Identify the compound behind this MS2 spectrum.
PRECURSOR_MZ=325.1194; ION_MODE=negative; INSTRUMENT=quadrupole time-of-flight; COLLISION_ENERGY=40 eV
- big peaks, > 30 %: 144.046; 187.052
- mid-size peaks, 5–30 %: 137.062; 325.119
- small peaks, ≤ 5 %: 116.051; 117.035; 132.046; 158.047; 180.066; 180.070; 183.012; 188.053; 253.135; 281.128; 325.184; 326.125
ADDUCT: [M-H]-
FORMULA: C18H18N2O4
GROUPS: carboxylic acid; amide; benzene ring
SMILES: C1CC2CC1C(C(=O)O)C2NC(=O)c1coc(-c2ccccc2)n1
NAME: 3-(2-phenyl-1,3-oxazole-4-amido)bicyclo[2.2.1]heptane-2-carboxylic acid
